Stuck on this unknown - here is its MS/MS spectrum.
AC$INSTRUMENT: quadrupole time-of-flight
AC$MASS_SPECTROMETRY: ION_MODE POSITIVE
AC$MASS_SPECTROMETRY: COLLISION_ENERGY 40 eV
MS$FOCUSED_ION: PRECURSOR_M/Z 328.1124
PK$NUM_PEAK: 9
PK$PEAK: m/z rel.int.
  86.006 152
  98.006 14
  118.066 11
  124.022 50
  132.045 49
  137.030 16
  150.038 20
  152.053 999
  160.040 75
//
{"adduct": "[M+H]+", "formula": "C17H17N3O2S", "smiles": "n1ccsc1C1(NC(=O)Cc2noc3ccccc23)CCCC1"}
